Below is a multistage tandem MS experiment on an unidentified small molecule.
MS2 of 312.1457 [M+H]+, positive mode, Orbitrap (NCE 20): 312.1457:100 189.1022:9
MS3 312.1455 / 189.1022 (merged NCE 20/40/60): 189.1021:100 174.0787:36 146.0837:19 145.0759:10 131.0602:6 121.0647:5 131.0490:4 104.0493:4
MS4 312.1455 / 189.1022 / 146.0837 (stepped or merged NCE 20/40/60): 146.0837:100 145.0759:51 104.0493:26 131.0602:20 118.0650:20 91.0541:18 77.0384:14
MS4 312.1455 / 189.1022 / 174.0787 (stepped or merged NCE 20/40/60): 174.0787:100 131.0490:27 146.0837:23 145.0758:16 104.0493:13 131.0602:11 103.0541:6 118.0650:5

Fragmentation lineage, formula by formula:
C16H18N5O2+, minus C5H5N3O gives C11H13N2O+, minus C2H3O gives C9H10N2+
C16H18N5O2+, minus C5H5N3O gives C11H13N2O+, minus CH3 gives C10H10N2O+
1. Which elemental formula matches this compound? C16H17N5O2
2. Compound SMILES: O(C)c1ccc(-c2cc(C(=O)Nc3cnn(C)c3)n(C)n2)cc1
